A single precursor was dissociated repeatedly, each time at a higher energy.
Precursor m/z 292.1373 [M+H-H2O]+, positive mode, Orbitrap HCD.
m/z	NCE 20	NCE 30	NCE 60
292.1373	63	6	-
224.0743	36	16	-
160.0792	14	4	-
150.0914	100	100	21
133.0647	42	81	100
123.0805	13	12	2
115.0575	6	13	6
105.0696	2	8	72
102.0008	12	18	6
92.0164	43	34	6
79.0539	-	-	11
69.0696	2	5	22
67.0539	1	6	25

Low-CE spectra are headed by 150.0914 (C9H12NO+); high-CE spectra are headed by 133.0647 (C9H9O+).
Question: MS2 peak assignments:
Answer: 224.0743 C11H14NO2S+; 160.0792 C7H14NOS+; 150.0914 C9H12NO+; 133.0647 C9H9O+; 123.0805 C8H11O+; 115.0575 C6H11S+; 105.0696 C8H9+; 102.0008 C3H4NOS+
Question: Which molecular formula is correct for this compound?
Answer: C16H23NO3S
Question: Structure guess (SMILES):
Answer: O=C(CSC1CCCC1)NCC1(O)CCCc2occc21
